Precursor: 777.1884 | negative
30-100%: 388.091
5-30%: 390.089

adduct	[2M-H]-
formula	C17H19N5O2S2
fragments	388.091 C17H18N5O2S2-
instrument	Bruker timsTOF Pro 2
collision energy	20 eV
ccs	258.9
